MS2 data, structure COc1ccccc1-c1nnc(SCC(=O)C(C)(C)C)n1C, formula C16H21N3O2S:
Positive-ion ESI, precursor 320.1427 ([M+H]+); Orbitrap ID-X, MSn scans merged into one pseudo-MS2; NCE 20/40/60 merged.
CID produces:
220.054 100 C10H10N3OS+
190.043 40 C9H8N3S+
222.070 35 C10H12N3OS+
234.070 23 C11H12N3OS+
320.143 19 C16H22N3O2S+
132.068 19
206.038 18 C9H8N3OS+
131.060 16
104.049 15
147.055 13
116.049 13
221.062 10
74.006 10
134.060 10
207.046 9 C9H9N3OS+
89.039 8 C7H5+
